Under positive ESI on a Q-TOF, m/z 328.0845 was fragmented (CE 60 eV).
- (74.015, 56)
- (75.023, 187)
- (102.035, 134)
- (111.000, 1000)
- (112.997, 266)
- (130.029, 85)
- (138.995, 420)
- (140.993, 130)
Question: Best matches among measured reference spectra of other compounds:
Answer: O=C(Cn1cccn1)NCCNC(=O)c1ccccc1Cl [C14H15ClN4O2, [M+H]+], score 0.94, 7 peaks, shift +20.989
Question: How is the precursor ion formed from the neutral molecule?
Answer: [M+H]+
Question: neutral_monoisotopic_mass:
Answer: 327.0775
Question: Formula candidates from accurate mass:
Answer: C16H14N3O3P (-0.2 ppm), C17H14ClN3O2 (-0.7 ppm), C12H14FN5O3S (-8.9 ppm); 69 CHNOPSFCl formulas within 10 ppm
Question: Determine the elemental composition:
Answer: C17H14ClN3O2
Question: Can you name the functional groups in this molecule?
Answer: amide, nitrile, benzene ring, aryl chloride
Question: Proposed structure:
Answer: N#Cc1cccc(C(=O)NCCNC(=O)c2ccccc2Cl)c1
